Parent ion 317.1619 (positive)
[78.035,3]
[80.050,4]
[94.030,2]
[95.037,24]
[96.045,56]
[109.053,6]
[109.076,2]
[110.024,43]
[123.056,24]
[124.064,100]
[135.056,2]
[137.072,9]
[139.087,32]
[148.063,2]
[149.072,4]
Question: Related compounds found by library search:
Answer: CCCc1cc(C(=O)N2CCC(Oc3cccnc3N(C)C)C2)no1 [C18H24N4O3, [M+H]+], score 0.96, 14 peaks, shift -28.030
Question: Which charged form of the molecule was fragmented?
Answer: [M+H]+
Question: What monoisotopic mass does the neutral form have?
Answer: 316.1535
Question: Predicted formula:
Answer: C16H20N4O3
Question: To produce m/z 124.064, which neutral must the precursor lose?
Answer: C10H13N2O2
Question: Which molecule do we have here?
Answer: N,N-dimethyl-3-{[1-(5-methyl-1,2-oxazole-3-carbonyl)pyrrolidin-3-yl]oxy}pyridin-2-amine
Question: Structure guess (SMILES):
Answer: Cc1cc(C(=O)N2CCC(Oc3cccnc3N(C)C)C2)no1
Question: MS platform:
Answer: Bruker timsTOF Pro 2
Question: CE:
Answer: 60 eV
Question: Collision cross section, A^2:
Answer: 166.2
